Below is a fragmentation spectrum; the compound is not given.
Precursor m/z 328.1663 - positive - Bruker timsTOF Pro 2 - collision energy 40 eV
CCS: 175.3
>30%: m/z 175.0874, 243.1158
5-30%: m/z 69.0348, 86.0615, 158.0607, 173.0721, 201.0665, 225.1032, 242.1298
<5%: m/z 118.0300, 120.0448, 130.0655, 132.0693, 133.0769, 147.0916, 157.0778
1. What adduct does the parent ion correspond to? [M+H]+
2. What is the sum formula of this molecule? C18H21N3O3
3. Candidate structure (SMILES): Cc1cnc(-c2cccc(NC(=O)CCCNC(=O)C3CC3)c2)o1
